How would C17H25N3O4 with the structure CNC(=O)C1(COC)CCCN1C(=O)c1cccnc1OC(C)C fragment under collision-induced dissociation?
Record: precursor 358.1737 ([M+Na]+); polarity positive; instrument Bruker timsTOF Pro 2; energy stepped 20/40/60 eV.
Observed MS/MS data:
{"msms": [[144.006, 16], [195.111, 36], [316.127, 51], [358.174, 100]]}
